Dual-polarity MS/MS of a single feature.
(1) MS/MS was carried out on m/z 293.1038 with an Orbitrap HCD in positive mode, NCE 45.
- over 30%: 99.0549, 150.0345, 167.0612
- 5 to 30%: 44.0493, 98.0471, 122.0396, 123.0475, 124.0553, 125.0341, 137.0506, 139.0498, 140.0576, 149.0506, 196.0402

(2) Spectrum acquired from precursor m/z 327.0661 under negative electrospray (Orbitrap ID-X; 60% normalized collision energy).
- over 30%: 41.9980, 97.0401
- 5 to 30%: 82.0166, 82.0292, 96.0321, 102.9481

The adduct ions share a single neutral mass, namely 292.0965 from 293.1038 as [M+H]+; 292.0967 from 327.0661 as [M+Cl]-.
Q: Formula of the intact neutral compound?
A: C13H13FN4O3
Q: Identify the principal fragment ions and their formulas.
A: from the [M+H]+ precursor, 167.0612 C8H8FN2O+, 150.0345 C8H5FNO+, 125.0341 C5H5N2O2+, 122.0396 C7H5FN+, 99.0549 C4H7N2O+
Q: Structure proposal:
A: Cc1cc(NC(=O)CNc2ccc(F)c(C(N)=O)c2)no1
